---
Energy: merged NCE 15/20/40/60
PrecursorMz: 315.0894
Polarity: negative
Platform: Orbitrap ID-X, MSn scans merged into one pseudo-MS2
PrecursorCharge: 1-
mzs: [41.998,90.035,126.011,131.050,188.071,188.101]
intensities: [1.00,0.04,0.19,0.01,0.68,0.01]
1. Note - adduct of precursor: [M-H]-
2. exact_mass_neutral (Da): 316.0979
3. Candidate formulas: C12H22F2O3S2 (-3.7 ppm), C17H17ClN2O2 (-3.7 ppm), C10H16F4N4OS (-4.5 ppm); 33 CHNOPSFCl formulas within 5 ppm
4. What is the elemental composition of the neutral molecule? C17H17ClN2O2
5. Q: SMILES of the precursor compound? O=C(NCC1(O)CCc2ccccc21)Nc1ccccc1Cl
